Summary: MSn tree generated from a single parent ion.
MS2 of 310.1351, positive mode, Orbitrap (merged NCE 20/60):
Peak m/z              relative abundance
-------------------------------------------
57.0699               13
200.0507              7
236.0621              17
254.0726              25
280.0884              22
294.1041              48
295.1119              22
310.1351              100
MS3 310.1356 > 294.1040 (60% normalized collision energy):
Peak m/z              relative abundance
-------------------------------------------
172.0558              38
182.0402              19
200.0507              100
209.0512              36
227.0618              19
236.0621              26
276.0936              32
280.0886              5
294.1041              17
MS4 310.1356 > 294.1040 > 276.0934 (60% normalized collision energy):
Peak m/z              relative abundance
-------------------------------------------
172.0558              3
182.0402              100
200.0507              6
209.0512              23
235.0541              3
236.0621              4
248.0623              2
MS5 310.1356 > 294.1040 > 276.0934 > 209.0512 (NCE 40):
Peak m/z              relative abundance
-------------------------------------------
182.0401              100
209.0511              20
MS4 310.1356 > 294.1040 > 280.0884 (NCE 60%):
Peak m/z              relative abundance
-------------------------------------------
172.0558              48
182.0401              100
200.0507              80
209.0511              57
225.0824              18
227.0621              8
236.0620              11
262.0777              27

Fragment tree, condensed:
C18H17FN3O+ -(CH4)-> C17H13FN3O+ -(H2O)-> C17H11FN3+
C18H17FN3O+ -(CH4)-> C17H13FN3O+ -(CH2)-> C16H11FN3O+
PRECURSOR_TYPE: [M+H]+
Formula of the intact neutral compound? C18H16FN3O
What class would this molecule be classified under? Isoquinolines and derivatives / Isoquinolones and derivatives
Structure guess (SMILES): CC(C)(C)c1nc2c3cc[nH]c(=O)c3c3cc(F)ccc3c2[nH]1
What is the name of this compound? Pyridone 6
